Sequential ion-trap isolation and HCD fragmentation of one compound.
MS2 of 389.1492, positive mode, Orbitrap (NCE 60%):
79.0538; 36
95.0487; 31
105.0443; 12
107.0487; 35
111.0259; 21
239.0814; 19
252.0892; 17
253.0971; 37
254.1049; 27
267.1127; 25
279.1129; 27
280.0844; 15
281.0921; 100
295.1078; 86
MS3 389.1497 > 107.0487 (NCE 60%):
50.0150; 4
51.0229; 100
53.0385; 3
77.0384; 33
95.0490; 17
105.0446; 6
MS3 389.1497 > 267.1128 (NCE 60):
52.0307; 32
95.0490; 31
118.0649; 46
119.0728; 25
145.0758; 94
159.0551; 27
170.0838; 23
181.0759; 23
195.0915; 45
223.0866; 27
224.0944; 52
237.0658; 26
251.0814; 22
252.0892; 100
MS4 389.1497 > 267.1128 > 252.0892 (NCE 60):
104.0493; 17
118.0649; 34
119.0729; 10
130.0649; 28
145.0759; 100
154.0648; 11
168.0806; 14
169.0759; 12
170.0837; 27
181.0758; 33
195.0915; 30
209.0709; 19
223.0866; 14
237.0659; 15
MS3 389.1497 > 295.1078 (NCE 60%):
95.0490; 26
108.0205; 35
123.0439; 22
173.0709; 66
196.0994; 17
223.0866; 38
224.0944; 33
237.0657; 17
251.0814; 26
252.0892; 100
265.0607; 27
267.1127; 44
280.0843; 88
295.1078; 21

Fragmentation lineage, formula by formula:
C23H21N2O4+ -(C16H14N2O3)-> C7H7O+
C23H21N2O4+ -(C7H6O2)-> C16H15N2O2+ -(CH3)-> C15H12N2O2+
C23H21N2O4+ -(C6H6O)-> C17H15N2O3+
1. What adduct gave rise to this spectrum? [M+H]+
2. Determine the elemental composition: C23H20N2O4
3. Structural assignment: COc1ccc2oc(-c3cccc(NC(=O)COc4ccccc4)c3C)nc2c1
